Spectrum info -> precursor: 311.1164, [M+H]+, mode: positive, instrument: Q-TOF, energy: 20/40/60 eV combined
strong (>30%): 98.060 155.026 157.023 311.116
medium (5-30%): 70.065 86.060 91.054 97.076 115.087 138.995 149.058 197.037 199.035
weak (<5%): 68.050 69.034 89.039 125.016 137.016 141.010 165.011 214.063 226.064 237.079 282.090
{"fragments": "155.026 C8H8ClO+, 115.087 C5H11N2O+, 98.060 C5H8NO+, 91.054 C7H7+, 70.065 C4H8N+", "diagnostic_ions": "125.016 = chlorobenzyl; 91.054 = benzyl/tropylium; 70.065 = pyrrolinium (proline/pyrrolidine immonium)", "formula": "C15H19ClN2O3", "rdbe": "7", "groups": "ester; amide; methoxy; secondary amine; benzene ring; pyrrolidine; aryl chloride", "smiles": "COC(=O)CC(NC(=O)C1CCNC1)c1ccc(Cl)cc1"}
